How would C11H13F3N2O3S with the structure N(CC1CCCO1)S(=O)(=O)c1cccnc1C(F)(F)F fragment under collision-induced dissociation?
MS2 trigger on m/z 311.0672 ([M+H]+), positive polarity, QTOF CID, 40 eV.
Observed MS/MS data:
**tall (> 30 %)** 103.030 128.031 [C6H4F2N+] 146.022 [C6H3F3N+] 147.029 186.998 219.004
**medium (5–30 %)** 83.050 [C5H7O+] 85.065 [C5H9O+] 96.025 98.061 [C5H8NO+] 123.036 127.024 148.037 [C6H5F3N+] 169.077 209.984 [C6H3F3NO2S+] 227.010 [C6H6F3N2O2S+]
CCS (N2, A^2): 157.1
